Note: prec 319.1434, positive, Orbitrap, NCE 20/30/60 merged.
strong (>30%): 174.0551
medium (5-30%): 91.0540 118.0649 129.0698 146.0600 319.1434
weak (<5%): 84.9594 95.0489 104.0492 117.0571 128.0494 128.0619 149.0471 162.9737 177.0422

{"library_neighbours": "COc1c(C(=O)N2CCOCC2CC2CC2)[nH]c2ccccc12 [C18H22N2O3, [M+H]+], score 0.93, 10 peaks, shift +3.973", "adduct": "[M+H]+", "candidate_formulas": "C10H16F2N8O2 (-1.0 ppm), C12H19F5N2O2 (-1.7 ppm), C20H18N2O2 (-2.2 ppm); 20 CHNOPSFCl formulas within 5 ppm", "formula": "C20H18N2O2", "fragments": "174.0551 C10H8NO2+; 146.0600 C9H8NO+; 129.0698 C10H9+; 118.0649 C8H8N+; 117.0571 C8H7N+", "smiles": "COc1c(C(=O)N2CC=C(c3ccccc3)C2)[nH]c2ccccc12"}
